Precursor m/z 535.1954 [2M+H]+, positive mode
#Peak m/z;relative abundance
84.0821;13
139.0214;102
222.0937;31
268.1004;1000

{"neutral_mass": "267.0929", "formula": "C13H17NO3S", "precursor_ion": "C26H35N2O6S2+", "fragments": "268.1004 C13H18NO3S+, 222.0937 C12H16NOS+, 139.0214 C7H7OS+", "groups": "carboxylic acid, amide, piperidine, thiophene", "name": "1-(4,5-dimethylthiophene-2-carbonyl)piperidine-2-carboxylic acid", "smiles": "Cc1cc(C(=O)N2CCCCC2C(=O)O)sc1C", "instrument": "Bruker timsTOF Pro 2", "collision_energy": "20 eV", "ccs": "222.8"}
